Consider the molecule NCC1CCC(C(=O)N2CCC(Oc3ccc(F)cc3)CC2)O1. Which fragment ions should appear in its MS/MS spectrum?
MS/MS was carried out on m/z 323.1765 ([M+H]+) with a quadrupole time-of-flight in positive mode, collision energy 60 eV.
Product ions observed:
77.039 9
82.066 26
83.050 38
84.044 8
84.081 100
95.030 43
97.046 10
103.055 12
108.082 8
109.045 11
110.061 9
110.097 10
112.076 22
122.097 9
123.061 15
124.113 14
125.040 32
138.092 10
151.056 20
194.117 12
